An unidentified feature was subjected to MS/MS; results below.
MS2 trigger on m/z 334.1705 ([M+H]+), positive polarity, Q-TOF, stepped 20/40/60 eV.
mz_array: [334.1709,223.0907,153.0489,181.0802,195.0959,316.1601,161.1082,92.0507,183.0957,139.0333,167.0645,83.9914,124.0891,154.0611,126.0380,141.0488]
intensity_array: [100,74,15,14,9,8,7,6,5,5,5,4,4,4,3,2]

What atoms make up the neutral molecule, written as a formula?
C16H23N5OS
Please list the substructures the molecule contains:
amide, thioether, imidazole, pyrazole
Enter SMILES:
Cc1n[nH]c(C)c1NC(=O)CSc1ncc(C(C)C)n1C1CC1
